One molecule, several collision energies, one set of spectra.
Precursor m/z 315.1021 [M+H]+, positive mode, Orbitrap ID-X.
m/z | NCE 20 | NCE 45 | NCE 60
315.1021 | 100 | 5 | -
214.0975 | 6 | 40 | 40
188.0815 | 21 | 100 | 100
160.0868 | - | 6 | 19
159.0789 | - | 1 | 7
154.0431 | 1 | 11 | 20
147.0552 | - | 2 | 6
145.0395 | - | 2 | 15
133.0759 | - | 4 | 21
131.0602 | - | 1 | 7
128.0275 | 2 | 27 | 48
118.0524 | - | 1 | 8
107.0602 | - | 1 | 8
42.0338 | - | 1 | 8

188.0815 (C10H10N3O+) becomes the base peak at high energy, while 315.1021 (C14H15N6OS+) holds that role at low energy.
{"fragments": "214.0975 C12H12N3O+; 188.0815 C10H10N3O+; 160.0868 C9H10N3+; 154.0431 C6H8N3S+; 145.0395 C8H5N2O+; 133.0759 C8H9N2+; 128.0275 C4H6N3S+", "formula": "C14H14N6OS", "smiles": "c1coc(-c2ccc(N3CCN(c4nncs4)CC3)nn2)c1"}
